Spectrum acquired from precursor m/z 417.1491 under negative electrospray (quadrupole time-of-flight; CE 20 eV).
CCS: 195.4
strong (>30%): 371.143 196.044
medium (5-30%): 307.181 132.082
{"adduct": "[M+HCOO]-", "neutral_mass": "372.1508", "candidate_formulas": "C20H24N2O3S (+0.4 ppm), C10H20ClF3N10 (-1.1 ppm), C20H22ClFN4 (-2.2 ppm), C10H25FN8O2S2 (-4.6 ppm), C13H24F3N4O3P (-7.8 ppm); 95 CHNOPSFCl formulas within 10 ppm", "formula": "C20H24N2O3S", "fragments": "371.143 C20H23N2O3S-; 307.181 C20H23N2O-; 196.044 C9H10NO2S-; 132.082 C9H10N-", "neutral_losses": "CH2O2 (formic acid from the adduct) to 371.143", "rdbe": "10", "groups": "sulfone, urea, benzene ring", "smiles": "CC(CCc1ccccc1)NC(=O)N1CCS(=O)(=O)c2ccccc2C1"}
